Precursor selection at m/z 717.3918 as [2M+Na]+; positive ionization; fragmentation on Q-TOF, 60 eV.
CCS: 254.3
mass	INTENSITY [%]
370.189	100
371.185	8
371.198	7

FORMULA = C22H25N3O
SMILES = Cn1cc(CCC(=O)N2CCCC2Cc2ccc3ccccc3c2)cn1
